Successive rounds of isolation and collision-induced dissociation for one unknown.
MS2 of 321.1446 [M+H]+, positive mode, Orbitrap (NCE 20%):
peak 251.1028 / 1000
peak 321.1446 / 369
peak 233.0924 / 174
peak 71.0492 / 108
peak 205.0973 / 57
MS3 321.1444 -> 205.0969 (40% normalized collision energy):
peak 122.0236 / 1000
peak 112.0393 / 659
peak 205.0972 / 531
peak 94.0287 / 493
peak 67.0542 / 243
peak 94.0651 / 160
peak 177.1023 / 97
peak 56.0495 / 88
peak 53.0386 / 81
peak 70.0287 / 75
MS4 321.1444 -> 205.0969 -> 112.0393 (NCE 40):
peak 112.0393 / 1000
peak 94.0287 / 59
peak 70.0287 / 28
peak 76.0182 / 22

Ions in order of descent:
C16H21N2O5+ -(C5H8O3)-> C11H13N2O2+ -(C6H7N)-> C5H6NO2+
formula: C16H20N2O5
smiles: O=C(O)C1CCCN(C(=O)c2ccnc(OC3CCOC3)c2)C1
